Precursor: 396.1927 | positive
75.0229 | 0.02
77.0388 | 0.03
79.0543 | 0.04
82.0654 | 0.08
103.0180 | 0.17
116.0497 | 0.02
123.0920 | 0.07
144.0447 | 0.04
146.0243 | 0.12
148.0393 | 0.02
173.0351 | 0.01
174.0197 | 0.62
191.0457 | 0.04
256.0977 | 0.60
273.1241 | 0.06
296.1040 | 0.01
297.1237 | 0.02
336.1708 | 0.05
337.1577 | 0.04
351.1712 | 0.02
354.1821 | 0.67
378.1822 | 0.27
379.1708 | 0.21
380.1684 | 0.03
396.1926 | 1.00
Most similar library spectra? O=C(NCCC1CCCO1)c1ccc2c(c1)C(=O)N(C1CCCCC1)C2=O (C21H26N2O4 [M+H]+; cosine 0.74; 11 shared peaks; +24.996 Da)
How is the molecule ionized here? [M+H]+
Neutral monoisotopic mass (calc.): 395.1845
Identify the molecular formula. C22H25N3O4
Molecule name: 2-cyclohexyl-5-{4-oxo-3,9-diazabicyclo[4.2.1]nonane-9-carbonyl}-2,3-dihydro-1H-isoindole-1,3-dione
Candidate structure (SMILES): O=C1CC2CCC(CN1)N2C(=O)c1ccc2c(c1)C(=O)N(C1CCCCC1)C2=O
MS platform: Bruker timsTOF Pro 2
Collision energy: 20/40/60 eV combined
Collision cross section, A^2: 206.7
